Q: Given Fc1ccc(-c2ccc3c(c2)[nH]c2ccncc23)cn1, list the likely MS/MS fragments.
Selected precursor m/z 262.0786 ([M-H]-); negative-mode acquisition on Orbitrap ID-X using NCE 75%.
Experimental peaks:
strong (>30%): 191.0606 260.0620 262.0776
medium (5-30%): 50.0031 65.0140 165.0450 167.0606 215.0606 216.0557 235.0666 236.0620 240.0558 242.0713
weak (<5%): 189.0449 234.0470 241.0647
